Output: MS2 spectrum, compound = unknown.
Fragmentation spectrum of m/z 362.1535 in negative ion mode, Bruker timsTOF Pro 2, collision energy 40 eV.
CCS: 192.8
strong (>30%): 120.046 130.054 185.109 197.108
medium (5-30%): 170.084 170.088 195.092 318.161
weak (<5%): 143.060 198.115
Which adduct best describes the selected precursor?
[M-H]-
Monoisotopic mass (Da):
363.1583
Precursor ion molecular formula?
C21H20N3O3-
Propose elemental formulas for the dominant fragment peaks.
318.161 C20H20N3O-, 197.108 C13H13N2-, 185.109 C12H13N2-, 130.054 C8H6N2-, 120.046 C7H6NO-
Annotation, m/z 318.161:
C20H20N3O-
Mass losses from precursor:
CO2 (carbon dioxide) to 318.161
Elemental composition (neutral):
C21H21N3O3
Can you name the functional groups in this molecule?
carboxylic acid, amide, benzene ring, piperidine, imidazole
Structure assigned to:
4-{4-[(1H-1,3-benzodiazol-2-yl)methyl]piperidine-1-carbonyl}benzoic acid
Annotated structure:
O=C(O)c1ccc(C(=O)N2CCC(Cc3nc4ccccc4[nH]3)CC2)cc1
